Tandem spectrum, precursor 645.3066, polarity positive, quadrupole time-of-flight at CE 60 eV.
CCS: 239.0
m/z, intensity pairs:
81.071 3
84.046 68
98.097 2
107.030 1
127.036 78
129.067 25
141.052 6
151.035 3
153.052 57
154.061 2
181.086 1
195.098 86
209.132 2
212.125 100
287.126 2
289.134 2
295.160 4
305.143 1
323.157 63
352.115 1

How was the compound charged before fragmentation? [2M+H]+
Q: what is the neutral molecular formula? C17H20F2N2O2
Peak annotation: 212.125 C12H16F2N+, 195.098 C12H13F2+, 127.036 C7H5F2+
Give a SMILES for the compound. O=C1CCC(C(=O)NCC2(c3c(F)cccc3F)CCCC2)N1
